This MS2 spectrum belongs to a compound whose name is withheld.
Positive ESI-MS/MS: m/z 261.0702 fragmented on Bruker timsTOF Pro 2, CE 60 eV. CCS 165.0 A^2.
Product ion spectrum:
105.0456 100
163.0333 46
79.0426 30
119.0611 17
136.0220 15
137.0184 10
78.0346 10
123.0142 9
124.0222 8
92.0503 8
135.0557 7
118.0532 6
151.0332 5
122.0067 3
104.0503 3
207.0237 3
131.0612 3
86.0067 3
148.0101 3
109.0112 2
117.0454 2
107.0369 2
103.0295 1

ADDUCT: [M+H]+
FORMULA: C13H12N2O2S
SMILES: C=CC(C)OC(=O)c1cnc(-c2ccncc2)s1
NAME: but-3-en-2-yl 2-(pyridin-4-yl)-1,3-thiazole-5-carboxylate
